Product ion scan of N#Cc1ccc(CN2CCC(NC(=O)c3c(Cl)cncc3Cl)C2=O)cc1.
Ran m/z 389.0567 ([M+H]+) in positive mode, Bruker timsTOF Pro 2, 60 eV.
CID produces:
|m/z (Th)|intensity|
|---:|---:|
|89.039|0.17|
|109.980|0.11|
|111.995|0.04|
|116.050|1.00|
|118.946|0.06|
|145.957|0.13|
|147.972|0.04|
|153.022|0.02|
|173.950|0.10|
Ion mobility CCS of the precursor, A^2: 193.1
